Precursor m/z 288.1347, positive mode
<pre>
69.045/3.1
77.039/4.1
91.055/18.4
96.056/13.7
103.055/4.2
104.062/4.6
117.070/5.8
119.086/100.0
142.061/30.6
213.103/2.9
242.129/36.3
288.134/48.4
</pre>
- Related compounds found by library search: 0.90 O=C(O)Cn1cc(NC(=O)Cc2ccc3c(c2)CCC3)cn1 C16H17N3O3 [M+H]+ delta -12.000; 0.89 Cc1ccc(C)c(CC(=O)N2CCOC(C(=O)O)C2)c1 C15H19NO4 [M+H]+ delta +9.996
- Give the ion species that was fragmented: [M+H]+
- Anyone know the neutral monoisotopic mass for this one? 287.1270
- Formulas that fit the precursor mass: C15H17N3O3 (+1.5 ppm), C9H23Cl2N5O (-1.9 ppm), C12H18FN3O4 (-2.5 ppm), C7H22ClN7OS (-7.3 ppm); 28 CHNOPSFCl formulas within 10 ppm
- Chemical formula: C15H17N3O3
- Parent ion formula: C15H18N3O3+
- How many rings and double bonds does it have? 9
- Resolved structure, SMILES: Cc1cc(C)cc(CC(=O)Nc2cnn(CC(=O)O)c2)c1
- State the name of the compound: 2-{4-[2-(3,5-dimethylphenyl)acetamido]-1H-pyrazol-1-yl}acetic acid
- MS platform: Bruker timsTOF Pro 2
- Energy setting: stepped 20/40/60 eV
- Collision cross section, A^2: 177.8
